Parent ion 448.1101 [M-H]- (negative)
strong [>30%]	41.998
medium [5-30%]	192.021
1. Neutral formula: C21H24ClN3O4S
2. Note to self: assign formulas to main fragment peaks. 41.998 CNO-
3. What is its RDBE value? 11
4. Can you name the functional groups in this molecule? amide, lactam, sulfonamide, benzene ring, aryl chloride
5. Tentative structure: CCN(CC)S(=O)(=O)c1ccc(C(=O)NC2CC(=O)N(c3ccc(Cl)cc3)C2)cc1
6. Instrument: Orbitrap ID-X
7. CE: 60% (normalized)
